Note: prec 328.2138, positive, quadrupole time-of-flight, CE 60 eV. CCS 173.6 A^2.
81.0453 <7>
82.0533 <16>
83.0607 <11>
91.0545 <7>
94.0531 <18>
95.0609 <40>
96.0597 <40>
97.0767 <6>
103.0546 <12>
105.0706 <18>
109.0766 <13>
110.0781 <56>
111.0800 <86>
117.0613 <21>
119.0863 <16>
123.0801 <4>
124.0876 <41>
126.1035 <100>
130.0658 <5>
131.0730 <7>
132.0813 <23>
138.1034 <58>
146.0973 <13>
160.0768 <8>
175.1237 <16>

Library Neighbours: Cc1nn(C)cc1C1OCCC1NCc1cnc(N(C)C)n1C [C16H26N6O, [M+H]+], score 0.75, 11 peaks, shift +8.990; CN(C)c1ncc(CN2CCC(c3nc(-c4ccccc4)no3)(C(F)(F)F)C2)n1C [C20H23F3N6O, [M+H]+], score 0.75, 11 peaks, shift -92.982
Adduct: [M+H]+
Candidate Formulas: C18H25N5O (+1.9 ppm), C14H30FNO6 (+2.5 ppm), C15H31F2NO2S (+6.6 ppm), C12H30ClN5O3 (+8.6 ppm); 17 CHNOPSFCl formulas within 10 ppm
Formula: C18H25N5O
Fragments: 138.1034 C7H12N3+; 132.0813 C9H10N+; 126.1035 C6H12N3+; 124.0876 C6H10N3+; 95.0609 C5H7N2+
Rdbe: 9
Groups: lactam, tertiary amine, benzene ring, piperazine, imidazole
Smiles: Cc1ccccc1C1C(=O)NCCN1Cc1cnc(N(C)C)n1C
